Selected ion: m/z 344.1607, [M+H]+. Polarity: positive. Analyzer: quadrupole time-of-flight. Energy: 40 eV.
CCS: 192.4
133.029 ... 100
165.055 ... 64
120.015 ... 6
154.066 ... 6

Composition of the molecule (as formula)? C18H21N3O4
Any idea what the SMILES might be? COc1ccc(CNC(=O)c2ccn(C3CCCC3)n2)cc1C(=O)O
